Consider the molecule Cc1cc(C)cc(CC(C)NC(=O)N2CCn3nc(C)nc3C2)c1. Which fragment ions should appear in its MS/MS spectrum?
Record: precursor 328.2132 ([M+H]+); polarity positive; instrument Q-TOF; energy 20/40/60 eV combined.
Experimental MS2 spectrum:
strong (>30%): 119.086 [C9H11+] 328.214 [C18H26N5O+]
medium (5-30%): 147.117 [C11H15+] 139.098 [C6H11N4+] 91.055 [C7H7+] 182.104 [C7H12N5O+] 165.078 [C7H9N4O+] 105.070 [C8H9+]
Ion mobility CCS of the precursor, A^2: 175.9
